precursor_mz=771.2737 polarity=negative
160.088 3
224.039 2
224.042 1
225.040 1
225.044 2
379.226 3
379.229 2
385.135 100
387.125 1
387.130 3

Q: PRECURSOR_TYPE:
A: [2M-H]-
Q: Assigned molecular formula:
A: C19H22N4O3S
Q: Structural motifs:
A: amide, sulfone, benzene ring, pyridine, pyrazole
Q: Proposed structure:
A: Cc1cc(C(=O)NC(C)c2ccc(S(C)(=O)=O)cc2)c2c(C)nn(C)c2n1
Q: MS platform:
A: Bruker timsTOF Pro 2
Q: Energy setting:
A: 40 eV
Q: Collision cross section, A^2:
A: 265.6
